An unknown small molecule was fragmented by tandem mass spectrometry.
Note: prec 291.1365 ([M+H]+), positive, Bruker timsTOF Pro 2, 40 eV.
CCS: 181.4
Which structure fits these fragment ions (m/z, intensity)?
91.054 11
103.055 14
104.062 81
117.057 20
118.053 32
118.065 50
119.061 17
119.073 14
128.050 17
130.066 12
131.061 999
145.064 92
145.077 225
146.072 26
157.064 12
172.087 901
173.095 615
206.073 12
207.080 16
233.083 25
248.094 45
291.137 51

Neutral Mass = 290.1280
Precursor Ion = C16H15N6+
Fragments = 173.095 C10H11N3+; 172.087 C10H10N3+; 145.064 C8H7N3+; 131.061 C8H7N2+; 104.062 C8H8+
Formula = C16H14N6
Rdbe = 13
Groups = aniline nitrogen, nitrile, benzene ring, pyridine
Smiles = CC(Nc1ncccc1C#N)c1ccc(-n2cncn2)cc1
